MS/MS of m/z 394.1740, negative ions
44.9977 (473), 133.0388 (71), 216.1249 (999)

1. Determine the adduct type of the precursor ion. [M+HCOO]-
2. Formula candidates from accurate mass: C16H29ClFN3S (+0.9 ppm), C13H24FN5O5 (-1.0 ppm), C16H23N5O4 (+2.3 ppm), C15H28ClN3O4 (-3.0 ppm); 17 CHNOPSFCl formulas within 5 ppm
3. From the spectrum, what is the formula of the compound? C16H23N5O4
4. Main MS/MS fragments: 216.1249 C11H14N5-, 133.0388 C5H3N5-
5. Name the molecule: N6-Cyclohexyladenosine
6. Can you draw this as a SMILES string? n1cn(C2OC(CO)C(O)C2O)c2ncnc(NC3CCCCC3)c12
7. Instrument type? Orbitrap ID-X
8. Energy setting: NCE 60
